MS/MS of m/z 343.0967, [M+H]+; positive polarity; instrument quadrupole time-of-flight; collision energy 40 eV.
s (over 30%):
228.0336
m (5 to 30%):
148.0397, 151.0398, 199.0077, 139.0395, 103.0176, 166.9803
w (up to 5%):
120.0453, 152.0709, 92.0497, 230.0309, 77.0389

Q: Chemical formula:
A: C14H18N2O6S
Q: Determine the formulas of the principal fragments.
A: 228.0336 C9H10NO4S+; 199.0077 C8H7O4S+; 166.9803 C7H3O3S+; 103.0176 C7H3O+
Q: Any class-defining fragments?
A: 77.0389 = phenyl
Q: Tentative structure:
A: CNS(=O)(=O)c1cc(C(=O)N(CC(=O)O)C2CC2)ccc1OC
